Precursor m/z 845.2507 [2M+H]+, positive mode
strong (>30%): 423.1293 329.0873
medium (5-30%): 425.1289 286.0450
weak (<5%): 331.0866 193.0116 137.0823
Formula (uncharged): C22H19FN4O2S
For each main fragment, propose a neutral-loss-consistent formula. 137.0823 C6H9N4+
SMILES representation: Cc1nnc2n1CCN(C(=O)c1sc3cccc(F)c3c1COc1ccccc1)C2
MS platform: Bruker timsTOF Pro 2
CE: 20/40/60 eV combined
Collision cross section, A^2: 267.3
